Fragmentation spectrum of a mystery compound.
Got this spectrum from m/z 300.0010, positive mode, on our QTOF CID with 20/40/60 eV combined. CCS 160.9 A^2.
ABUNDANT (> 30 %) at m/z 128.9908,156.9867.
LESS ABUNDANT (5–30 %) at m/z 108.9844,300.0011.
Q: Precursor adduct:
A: [M+H]+
Q: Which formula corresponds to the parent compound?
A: C11H7ClFN3O2S
Q: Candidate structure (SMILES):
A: NC(=O)c1cnc(NC(=O)c2ccc(F)cc2Cl)s1
